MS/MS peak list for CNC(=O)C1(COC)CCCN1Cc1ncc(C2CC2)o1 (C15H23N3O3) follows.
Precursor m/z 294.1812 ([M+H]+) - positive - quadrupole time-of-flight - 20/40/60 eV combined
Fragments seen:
S [over 30%] | 114.0924 [C6H12NO+], 122.0611 [C7H8NO+], 185.1294 [C9H17N2O2+], 235.1453 [C13H19N2O2+]
M [5 to 30%] | 82.0657 [C5H8N+], 153.1033 [C8H13N2O+], 203.1190 [C12H15N2O+], 262.1557 [C14H20N3O2+], 294.1823 [C15H24N3O3+]
W [up to 5%] | 98.0607 [C5H8NO+], 110.0607 [C6H8NO+], 113.0843 [C6H11NO+]
